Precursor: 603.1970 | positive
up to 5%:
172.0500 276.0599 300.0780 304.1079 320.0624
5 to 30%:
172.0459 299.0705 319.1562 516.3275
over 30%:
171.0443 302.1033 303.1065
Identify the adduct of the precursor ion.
[2M+H]+
Suggest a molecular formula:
C16H15NO5
Give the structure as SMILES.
O=C(O)C1COCCN1C(=O)c1cccc(-c2ccoc2)c1
Name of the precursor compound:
4-[3-(furan-3-yl)benzoyl]morpholine-3-carboxylic acid
Instrument:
Bruker timsTOF Pro 2
Collision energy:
20/40/60 eV combined
Collision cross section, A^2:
228.2
